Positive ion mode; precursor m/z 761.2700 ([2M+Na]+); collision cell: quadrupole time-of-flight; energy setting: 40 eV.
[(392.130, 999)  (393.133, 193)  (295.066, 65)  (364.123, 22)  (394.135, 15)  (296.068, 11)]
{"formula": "C19H17F2N5O", "smiles": "Cc1cccc(-c2nnnn2C2CC2C)c1NC(=O)c1cc(F)ccc1F"}
